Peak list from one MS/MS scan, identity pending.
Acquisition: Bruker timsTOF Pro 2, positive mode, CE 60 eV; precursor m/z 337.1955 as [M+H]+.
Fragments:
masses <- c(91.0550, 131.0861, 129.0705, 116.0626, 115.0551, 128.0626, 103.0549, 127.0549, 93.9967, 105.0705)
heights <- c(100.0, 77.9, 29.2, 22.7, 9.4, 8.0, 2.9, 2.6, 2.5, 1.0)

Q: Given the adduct [M+H]+, what is the neutral mass? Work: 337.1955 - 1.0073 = 336.1882 Da.
Taking C18H28N2O2S from the 30 candidates at 10 ppm (+3.2 ppm error, RDBE 6).
Breaking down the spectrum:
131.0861 C10H11+, loss of C8H18N2O2S
129.0705 C10H9+, loss of C8H20N2O2S
116.0626 C9H8+, loss of C9H21N2O2S
115.0551 C9H7+, loss of C9H22N2O2S
91.0550 C7H7+, loss of C11H22N2O2S; benzyl/tropylium
Putative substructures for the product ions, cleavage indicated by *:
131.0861 *C1CCc2ccccc2C1
129.0705 *C1CCc2ccccc2C1
116.0626 *CCc1ccccc1C*
115.0551 *CCc1ccccc1C*
Confirmed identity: N-methyl-N-[methyl(1,2,3,4-tetrahydronaphthalen-2-yl)sulfamoyl]cyclohexanamine, C18H28N2O2S, CN(C1CCCCC1)S(=O)(=O)N(C)C1CCc2ccccc2C1
